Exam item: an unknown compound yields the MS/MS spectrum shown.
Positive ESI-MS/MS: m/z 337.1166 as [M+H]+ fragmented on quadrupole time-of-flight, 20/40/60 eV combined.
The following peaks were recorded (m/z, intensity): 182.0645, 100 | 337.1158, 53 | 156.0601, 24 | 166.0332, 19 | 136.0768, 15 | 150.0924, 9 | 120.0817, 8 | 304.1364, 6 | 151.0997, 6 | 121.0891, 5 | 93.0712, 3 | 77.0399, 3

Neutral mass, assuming [M+H]+: 337.1166 - 1.0073 = 336.1093 Da.
Elemental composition C15H20N4OS2 (+4.4 ppm, RDBE 8), picked from 82 formulas within 10 ppm.
Diagnostic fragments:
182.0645 C9H12NOS+, loss of C6H9N3S
166.0332 C8H8NOS+, loss of C7H13N3S
156.0601 C6H10N3S+, loss of C9H11NOS
150.0924 C9H12NO+, loss of C6H9N3S2
136.0768 C8H10NO+, loss of C7H11N3S2
121.0891 C8H11N+, loss of C7H10N3OS2
120.0817 C8H10N+, loss of C7H11N3OS2
These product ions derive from COc1c(C)cnc(CSc2nnc(N3CCCC3)s2)c1C, molecular formula C15H20N4OS2.
